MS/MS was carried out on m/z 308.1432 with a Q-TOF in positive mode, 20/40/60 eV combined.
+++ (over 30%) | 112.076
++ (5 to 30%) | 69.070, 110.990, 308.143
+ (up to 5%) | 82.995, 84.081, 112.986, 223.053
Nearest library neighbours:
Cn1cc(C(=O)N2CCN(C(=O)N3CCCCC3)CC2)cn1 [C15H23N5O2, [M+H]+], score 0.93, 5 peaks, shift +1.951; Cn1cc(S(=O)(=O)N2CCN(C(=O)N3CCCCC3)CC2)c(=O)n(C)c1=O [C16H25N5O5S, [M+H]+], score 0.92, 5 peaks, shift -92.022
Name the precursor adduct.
[M+H]+
If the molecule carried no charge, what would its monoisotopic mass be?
307.1354
Possible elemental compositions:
C8H21N9S2 (-0.7 ppm), C15H21N3O2S (+1.5 ppm), C13H26NO3PS (-3.8 ppm); 31 CHNOPSFCl formulas within 10 ppm
Molecular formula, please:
C15H21N3O2S
Peak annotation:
112.076 C6H10NO+, 110.990 C5H3OS+, 69.070 C5H9+
Which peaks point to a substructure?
84.081 = tetrahydropyridinium (piperidine type)
Groups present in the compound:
amide, urea, piperidine, piperazine, thiophene
Best-matching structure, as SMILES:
O=C(c1cccs1)N1CCN(C(=O)N2CCCCC2)CC1
Name:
1-(piperidine-1-carbonyl)-4-(thiophene-2-carbonyl)piperazine
